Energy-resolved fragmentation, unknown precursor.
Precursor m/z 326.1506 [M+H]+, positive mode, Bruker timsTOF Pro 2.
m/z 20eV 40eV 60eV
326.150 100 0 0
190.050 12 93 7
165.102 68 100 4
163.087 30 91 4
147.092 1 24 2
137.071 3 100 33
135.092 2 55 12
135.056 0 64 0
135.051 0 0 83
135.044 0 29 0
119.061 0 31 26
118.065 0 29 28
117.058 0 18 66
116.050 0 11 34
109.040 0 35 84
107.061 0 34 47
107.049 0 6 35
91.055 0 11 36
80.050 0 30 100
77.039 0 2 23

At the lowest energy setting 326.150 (C18H20N3O3+) is the base peak; at the highest, 80.050 (C5H6N+) is.
What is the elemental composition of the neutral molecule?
C18H19N3O3
Translate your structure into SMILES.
CCn1cc(C(=O)N2Cc3ccc(C(=O)O)cc3C2)c(C2CC2)n1
